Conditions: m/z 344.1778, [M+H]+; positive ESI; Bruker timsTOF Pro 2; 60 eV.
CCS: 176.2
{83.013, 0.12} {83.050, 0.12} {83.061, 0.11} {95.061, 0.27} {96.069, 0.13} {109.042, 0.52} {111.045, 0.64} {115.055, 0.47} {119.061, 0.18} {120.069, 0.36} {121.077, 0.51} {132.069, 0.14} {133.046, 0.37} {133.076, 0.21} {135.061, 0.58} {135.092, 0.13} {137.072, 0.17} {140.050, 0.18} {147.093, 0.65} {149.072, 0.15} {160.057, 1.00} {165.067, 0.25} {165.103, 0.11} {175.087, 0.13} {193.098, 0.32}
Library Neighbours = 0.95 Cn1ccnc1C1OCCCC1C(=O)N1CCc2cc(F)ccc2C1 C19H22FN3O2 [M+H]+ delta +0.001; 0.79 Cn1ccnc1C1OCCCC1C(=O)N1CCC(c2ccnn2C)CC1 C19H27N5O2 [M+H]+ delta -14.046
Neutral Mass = 343.1696
Formula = C19H22FN3O2
Groups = amide; benzene ring; imidazole; aryl fluoride
Smiles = Cn1ccnc1C1OCCCC1C(=O)N1CCc2c(F)cccc2C1
